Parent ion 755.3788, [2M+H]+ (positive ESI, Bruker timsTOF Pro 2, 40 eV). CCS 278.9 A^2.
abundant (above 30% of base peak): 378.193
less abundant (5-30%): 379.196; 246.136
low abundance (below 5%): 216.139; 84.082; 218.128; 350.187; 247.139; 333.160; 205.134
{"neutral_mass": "377.1852", "formula": "C21H23N5O2", "fragments": "378.193 C21H24N5O2+, 246.136 C12H16N5O+, 216.139 C14H18NO+, 84.082 C5H10N+", "smiles": "O=C(NC1CCN(C(=O)CCc2ccccc2)CC1)c1cccc2nn[nH]c12", "name": "N-[1-(3-phenylpropanoyl)piperidin-4-yl]-1H-1,2,3-benzotriazole-7-carboxamide"}
